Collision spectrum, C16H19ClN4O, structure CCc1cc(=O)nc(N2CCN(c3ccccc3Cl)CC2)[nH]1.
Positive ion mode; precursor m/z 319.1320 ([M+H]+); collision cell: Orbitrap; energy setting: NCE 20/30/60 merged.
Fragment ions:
| m/z | rel. int. |
|---|---|
| 98.0597 | 8 |
| 118.0648 | 10 |
| 119.0726 | 13 |
| 123.0550 | 8 |
| 154.0415 | 14 |
| 166.0974 | 100 |
| 192.1131 | 10 |
| 319.1316 | 72 |
